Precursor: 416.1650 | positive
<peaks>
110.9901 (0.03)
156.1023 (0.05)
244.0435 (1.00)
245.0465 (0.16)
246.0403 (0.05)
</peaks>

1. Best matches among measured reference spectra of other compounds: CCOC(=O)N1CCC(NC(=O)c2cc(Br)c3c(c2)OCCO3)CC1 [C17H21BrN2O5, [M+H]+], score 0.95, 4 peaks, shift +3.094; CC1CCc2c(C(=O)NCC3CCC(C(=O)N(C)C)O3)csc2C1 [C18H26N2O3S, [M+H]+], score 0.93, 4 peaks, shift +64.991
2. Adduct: [M+H]+
3. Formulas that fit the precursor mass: C16H20F3N7O3 (-0.6 ppm), C21H25N3O4S (+2.8 ppm), C14H27F6N3S2 (+6.4 ppm); 144 CHNOPSFCl formulas within 10 ppm
4. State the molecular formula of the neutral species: C21H25N3O4S
5. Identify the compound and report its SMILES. CCOC(=O)N1CCC(NC(=O)c2ccccc2N(C)C(=O)c2cccs2)CC1
6. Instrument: Bruker timsTOF Pro 2
7. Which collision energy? 20 eV
8. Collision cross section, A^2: 189.2
